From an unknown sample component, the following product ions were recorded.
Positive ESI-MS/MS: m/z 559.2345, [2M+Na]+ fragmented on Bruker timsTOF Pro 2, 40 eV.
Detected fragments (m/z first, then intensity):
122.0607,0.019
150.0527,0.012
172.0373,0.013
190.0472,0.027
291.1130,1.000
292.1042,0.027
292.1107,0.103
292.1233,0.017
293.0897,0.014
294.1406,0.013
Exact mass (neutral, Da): 268.1223
What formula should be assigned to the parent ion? C26H34F2N4NaO6+
Write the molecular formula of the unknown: C13H17FN2O3
RDB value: 6
Which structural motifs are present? amide; alcohol; pyridine; pyrrolidine
Inferred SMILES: c1c(C)ccn(CC(=O)N2CC(F)CC2CO)c1=O
What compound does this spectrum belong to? 1-{2-[(2S,4S)-4-fluoro-2-(hydroxymethyl)pyrrolidin-1-yl]-2-oxoethyl}-4-methyl-1,2-dihydropyridin-2-one
